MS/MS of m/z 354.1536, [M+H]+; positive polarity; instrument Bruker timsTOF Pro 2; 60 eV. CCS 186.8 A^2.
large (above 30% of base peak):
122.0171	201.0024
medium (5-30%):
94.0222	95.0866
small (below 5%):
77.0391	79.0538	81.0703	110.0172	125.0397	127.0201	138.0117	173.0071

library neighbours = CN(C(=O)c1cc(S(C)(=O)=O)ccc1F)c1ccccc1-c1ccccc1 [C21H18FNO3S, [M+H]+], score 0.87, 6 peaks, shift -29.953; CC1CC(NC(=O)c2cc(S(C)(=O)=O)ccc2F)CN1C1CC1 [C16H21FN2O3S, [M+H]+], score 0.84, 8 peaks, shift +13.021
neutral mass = 353.1461
formula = C18H24FNO3S
fragments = 201.0024 C8H6FO3S+, 173.0071 C7H6FO2S+, 122.0171 C7H3FO+, 95.0866 C7H11+, 94.0222 C6H3F+
smiles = CS(=O)(=O)c1ccc(F)c(C(=O)N2CCCC2C2CCCCC2)c1
